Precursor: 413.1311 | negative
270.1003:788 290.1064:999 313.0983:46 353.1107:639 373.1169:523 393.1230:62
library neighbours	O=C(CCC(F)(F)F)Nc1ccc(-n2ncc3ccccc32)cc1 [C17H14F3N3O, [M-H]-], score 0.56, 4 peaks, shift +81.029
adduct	[M-H]-
candidate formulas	C17H20F6N2O3 (+1.4 ppm), C12H24ClF5N6S (-2.0 ppm), C11H25F3N4O7S (-3.0 ppm), C11H21F6N6O2P (+3.9 ppm); 88 CHNOPSFCl formulas within 5 ppm
formula	C17H20F6N2O3
class	Benzenoids > Benzene and substituted derivatives > Benzoic acids and derivatives
smiles	O=C(NCC1CCCCN1)c1cc(OCC(F)(F)F)ccc1OCC(F)(F)F
name	flecainide
instrument	Orbitrap ID-X
collision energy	15% (normalized)
